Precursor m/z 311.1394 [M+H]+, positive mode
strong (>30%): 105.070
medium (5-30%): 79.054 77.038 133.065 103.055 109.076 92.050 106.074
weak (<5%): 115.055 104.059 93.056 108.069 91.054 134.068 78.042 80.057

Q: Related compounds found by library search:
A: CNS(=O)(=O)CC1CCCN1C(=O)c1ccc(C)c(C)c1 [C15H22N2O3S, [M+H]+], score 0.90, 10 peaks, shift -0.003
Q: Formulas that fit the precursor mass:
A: C18H18N2O3 (+1.2 ppm), C15H22ClF3O (+3.2 ppm), C15H25ClF2S (-4.0 ppm), C15H22N2O3S (-9.6 ppm); 40 CHNOPSFCl formulas within 10 ppm
Q: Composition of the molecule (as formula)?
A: C18H18N2O3
Q: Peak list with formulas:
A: 133.065 C9H9O+, 105.070 C8H9+, 103.055 C8H7+, 79.054 C6H7+, 77.038 C6H5+
Q: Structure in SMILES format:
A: CC(=O)Nc1cccc(NC(=O)C2CCOc3ccccc32)c1
Q: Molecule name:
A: N-(3-acetamidophenyl)-3,4-dihydro-2H-1-benzopyran-4-carboxamide
Q: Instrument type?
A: Bruker timsTOF Pro 2
Q: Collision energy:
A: 60 eV
Q: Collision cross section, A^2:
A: 173.6
